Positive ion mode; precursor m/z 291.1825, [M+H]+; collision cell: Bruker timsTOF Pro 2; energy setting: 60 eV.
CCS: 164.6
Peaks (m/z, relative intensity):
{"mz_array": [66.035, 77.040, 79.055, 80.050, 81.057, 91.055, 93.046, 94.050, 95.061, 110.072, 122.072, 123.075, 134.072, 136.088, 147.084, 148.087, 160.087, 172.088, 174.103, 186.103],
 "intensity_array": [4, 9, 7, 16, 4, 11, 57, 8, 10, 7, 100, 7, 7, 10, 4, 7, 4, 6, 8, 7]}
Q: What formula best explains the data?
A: C15H22N4O2
Q: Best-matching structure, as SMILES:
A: Cc1ccnc(N2CCC(C3OCCC3C(N)=O)CC2)n1
